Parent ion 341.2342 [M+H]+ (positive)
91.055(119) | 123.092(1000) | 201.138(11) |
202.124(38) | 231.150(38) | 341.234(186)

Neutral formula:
C20H28N4O
Formula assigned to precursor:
C20H29N4O+
Structure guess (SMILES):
Cc1nn(C)c(C)c1CNC(=O)C1CN(Cc2ccccc2)CC1C
Instrument:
Bruker timsTOF Pro 2
Which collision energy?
20/40/60 eV combined
Collision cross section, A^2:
191.6
